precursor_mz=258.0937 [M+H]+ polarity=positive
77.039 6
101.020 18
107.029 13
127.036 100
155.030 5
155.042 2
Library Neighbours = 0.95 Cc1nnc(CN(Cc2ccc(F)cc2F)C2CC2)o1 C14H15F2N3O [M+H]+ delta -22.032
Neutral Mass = 257.0863
Candidate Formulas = C12H13F2NO3 (+0.3 ppm), C12H16FNO2S (-8.4 ppm), C10H12F5NO (+9.8 ppm); 19 CHNOPSFCl formulas within 10 ppm
Formula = C12H13F2NO3
Smiles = C(=O)(O)CCN(C)C(=O)c1ccc(C(F)F)cc1
Instrument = Bruker timsTOF Pro 2
Collision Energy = 60 eV
Ccs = 156.2
